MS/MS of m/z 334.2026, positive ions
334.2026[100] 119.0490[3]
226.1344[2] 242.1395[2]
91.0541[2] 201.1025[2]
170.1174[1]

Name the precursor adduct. [M+H]+. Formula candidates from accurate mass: C20H23N5 (-0.1 ppm), C16H28FNO5 (+0.5 ppm), C12H27N7O2S (+1.9 ppm); 9 CHNOPSFCl formulas within 5 ppm. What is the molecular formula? C20H23N5. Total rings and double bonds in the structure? 12. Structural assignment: c1ccc(Cn2cnnc2C2CCCN(Cc3ccccn3)C2)cc1. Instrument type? Orbitrap ID-X. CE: NCE 20%.
